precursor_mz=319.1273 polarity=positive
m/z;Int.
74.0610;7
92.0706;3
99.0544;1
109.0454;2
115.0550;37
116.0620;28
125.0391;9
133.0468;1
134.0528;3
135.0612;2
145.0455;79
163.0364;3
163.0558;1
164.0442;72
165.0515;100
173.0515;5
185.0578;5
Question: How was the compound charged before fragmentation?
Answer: [M+H]+
Question: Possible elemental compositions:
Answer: C11H18F4N2O4 (-0.8 ppm), C14H17F3N2O3 (+2.8 ppm), C11H22Cl2F2N4 (+3.3 ppm), C9H16ClFN10 (-10.0 ppm); 57 CHNOPSFCl formulas within 10 ppm
Question: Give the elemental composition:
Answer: C14H17F3N2O3
Question: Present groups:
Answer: alcohol, urea, benzene ring, trifluoromethyl
Question: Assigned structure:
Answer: O=C(NC(CO)CO)NC1(C(F)(F)F)CCc2ccccc21
Question: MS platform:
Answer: Bruker timsTOF Pro 2
Question: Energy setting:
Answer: 60 eV
Question: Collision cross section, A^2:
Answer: 162.6
